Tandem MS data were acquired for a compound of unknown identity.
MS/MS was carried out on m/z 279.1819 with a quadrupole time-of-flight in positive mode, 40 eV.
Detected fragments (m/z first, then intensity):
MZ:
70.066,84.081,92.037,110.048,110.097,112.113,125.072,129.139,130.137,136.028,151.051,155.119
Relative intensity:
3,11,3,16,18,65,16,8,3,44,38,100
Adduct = [M+H]+
Precursor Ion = C14H23N4O2+
Fragments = 155.119 C8H15N2O+, 151.051 C7H7N2O2+, 136.028 C6H4N2O2+, 125.072 C6H9N2O+, 112.113 C7H14N+, 110.097 C7H12N+, 110.048 C5H6N2O+, 84.081 C5H10N+
Diagnostic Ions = 84.081 = tetrahydropyridinium (piperidine type)
Formula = C14H22N4O2
Groups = methoxy; tertiary amine; urea; pyridine; piperidine
Smiles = COc1ncccc1NC(=O)NCC1CCCN(C)C1
